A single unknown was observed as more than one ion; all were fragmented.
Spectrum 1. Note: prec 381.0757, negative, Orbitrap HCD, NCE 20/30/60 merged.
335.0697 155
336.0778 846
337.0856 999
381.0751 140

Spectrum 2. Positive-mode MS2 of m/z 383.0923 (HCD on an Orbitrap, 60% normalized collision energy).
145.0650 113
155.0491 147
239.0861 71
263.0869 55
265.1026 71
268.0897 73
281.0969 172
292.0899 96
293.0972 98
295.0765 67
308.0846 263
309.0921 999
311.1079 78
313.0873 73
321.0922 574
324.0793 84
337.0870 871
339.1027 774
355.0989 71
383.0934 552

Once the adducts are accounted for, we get 382.0830 from 381.0757 as [M-H]-, 382.0850 from 383.0923 as [M+H]+.
State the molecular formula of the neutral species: C24H14O5
What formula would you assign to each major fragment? from the [M-H]- precursor, 337.0856 C23H13O3-, 336.0778 C23H12O3-, 335.0697 C23H11O3-
Q: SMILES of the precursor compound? O=C1OC2(c3ccc(O)cc3Oc3cc(O)ccc32)c2cccc3cccc1c23
Which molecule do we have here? Resorcinolnaphthalein
